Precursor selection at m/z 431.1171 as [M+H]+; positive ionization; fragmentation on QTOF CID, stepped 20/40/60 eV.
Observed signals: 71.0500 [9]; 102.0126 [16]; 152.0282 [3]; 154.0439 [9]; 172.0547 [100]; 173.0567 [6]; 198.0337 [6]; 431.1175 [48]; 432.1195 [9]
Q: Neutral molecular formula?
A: C18H18F4N4O2S
Q: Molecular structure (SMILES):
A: O=C(NCC1(c2cc(F)cc(C(F)(F)F)c2)CC1)Nc1nnc(C2CCCO2)s1
